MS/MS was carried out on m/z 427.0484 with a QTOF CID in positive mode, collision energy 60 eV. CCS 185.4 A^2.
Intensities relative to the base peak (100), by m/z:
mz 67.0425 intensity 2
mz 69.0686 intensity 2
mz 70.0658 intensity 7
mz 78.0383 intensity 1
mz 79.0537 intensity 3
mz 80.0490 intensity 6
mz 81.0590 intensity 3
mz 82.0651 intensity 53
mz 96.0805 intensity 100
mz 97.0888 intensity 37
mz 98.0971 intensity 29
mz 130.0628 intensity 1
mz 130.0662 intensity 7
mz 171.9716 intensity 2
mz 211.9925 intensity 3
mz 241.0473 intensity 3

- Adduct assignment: [M+H]+
- Neutral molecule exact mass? 426.0413
- Precursor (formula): C18H21BrFN2O2S+
- Write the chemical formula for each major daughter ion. 98.0971 C6H12N+, 97.0888 C6H11N+, 96.0805 C6H10N+, 82.0651 C5H8N+, 70.0658 C4H8N+
- what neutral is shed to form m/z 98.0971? C12H9BrFNO2S
- Formula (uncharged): C18H20BrFN2O2S
- Anyone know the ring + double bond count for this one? 9
- Functional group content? tertiary amine; aniline nitrogen; sulfonamide; benzene ring; piperidine; aryl fluoride; aryl bromide
- Resolved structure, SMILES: CN1CCC(N(c2ccc(Br)cc2)S(=O)(=O)c2cccc(F)c2)CC1
